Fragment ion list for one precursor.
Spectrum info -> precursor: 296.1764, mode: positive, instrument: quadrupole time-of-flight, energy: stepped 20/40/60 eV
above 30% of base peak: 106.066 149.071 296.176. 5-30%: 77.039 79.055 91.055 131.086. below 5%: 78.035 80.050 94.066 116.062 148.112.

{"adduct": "[M+H]+", "formula": "C18H21N3O", "smiles": "Cc1ccncc1CNC(=O)NCC1CC1c1ccccc1"}
